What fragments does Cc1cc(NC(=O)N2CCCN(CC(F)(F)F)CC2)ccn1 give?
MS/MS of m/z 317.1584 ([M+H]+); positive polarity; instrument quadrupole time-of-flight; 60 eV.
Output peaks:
strong (>30%): 135.056 [C7H7N2O+]
medium (5-30%): 119.025 [C6H3N2O+]
weak (<5%): 80.051 107.062 112.037 [C3H5F3N+] 126.053 [C4H7F3N+] 134.048 [C7H6N2O+]
CCS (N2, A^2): 169.2
